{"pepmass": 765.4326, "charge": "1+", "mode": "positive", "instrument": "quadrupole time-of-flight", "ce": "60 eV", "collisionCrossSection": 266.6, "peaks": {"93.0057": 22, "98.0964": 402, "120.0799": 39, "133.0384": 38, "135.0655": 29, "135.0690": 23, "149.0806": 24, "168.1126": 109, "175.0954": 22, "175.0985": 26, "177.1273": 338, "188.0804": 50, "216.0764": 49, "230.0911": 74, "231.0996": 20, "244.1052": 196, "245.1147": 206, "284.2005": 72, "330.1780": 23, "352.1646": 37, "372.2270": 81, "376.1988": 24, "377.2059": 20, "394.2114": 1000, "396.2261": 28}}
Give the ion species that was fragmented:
[2M+Na]+
MolecularFormula:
C21H29N3O3
Give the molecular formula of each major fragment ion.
284.2005 C19H26NO+; 244.1052 C11H15N3NaO2+; 230.0911 C10H13N3NaO2+; 188.0804 C8H11N3NaO+; 177.1273 C12H17O+; 168.1126 C8H14N3O+; 120.0799 C8H10N+; 98.0964 C6H12N+
Rings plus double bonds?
9
SMILES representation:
Cc1ccc(C(C)C)c(OC(C)C(=O)N2CCCCCC2c2ncon2)c1
What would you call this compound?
2-[5-methyl-2-(propan-2-yl)phenoxy]-1-[2-(1,2,4-oxadiazol-3-yl)azepan-1-yl]propan-1-one
